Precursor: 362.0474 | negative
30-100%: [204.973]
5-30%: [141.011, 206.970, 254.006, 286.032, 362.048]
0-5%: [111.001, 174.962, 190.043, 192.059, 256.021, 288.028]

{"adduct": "[M-H]-", "neutral_mass": "363.0543", "candidate_formulas": "C14H18ClNO6S (+0.9 ppm), C21H14FNS2 (-1.4 ppm), C10H12Cl2FN9O (+5.7 ppm), C12H21Cl2FNO4P (-6.2 ppm); 130 CHNOPSFCl formulas within 10 ppm", "formula": "C14H18ClNO6S", "fragments": "286.032 C12H13ClNO3S-; 254.006 C11H9ClNO2S-; 204.973 C7H6ClO3S-; 141.011 C7H6ClO-", "smiles": "COCC1(C(=O)O)CCCN1S(=O)(=O)c1ccc(Cl)cc1OC", "instrument": "Bruker timsTOF Pro 2", "collision_energy": "20/40/60 eV combined", "ccs": "173.5"}
